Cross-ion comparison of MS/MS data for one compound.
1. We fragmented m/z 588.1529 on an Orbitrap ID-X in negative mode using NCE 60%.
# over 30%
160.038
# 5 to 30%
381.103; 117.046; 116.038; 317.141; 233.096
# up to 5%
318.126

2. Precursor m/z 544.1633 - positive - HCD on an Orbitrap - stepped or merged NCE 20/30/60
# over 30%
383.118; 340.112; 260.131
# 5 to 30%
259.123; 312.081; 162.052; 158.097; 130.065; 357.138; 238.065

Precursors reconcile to 543.1547 from 588.1529 as [M+HCOO]-; 543.1560 from 544.1633 as [M+H]+.
FORMULA: C26H24F3N5O3S
FRAGMENTS: from the [M+HCOO]- precursor, 317.141 C19H17N4O-; 160.038 C7H5F3N-; 117.046 C7H5N2-
SMILES: NS(=O)(=O)c1ccc(-n2nc(CCCNC(=O)Nc3ccc(C(F)(F)F)cc3)cc2-c2ccccc2)cc1
NAME: PTUPB
